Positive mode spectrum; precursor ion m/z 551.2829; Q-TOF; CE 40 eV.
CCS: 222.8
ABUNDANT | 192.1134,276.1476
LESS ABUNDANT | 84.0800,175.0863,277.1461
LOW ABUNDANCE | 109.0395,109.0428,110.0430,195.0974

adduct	[2M+H]+
neutral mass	275.1382
formula	C13H17N5O2
fragments	192.1134 C10H14N3O+; 175.0863 C10H11N2O+; 109.0395 C5H5N2O+; 84.0800 C5H10N+
smiles	Cc1c[nH]nc1C(=O)NC1CCCC1Oc1cn[nH]c1
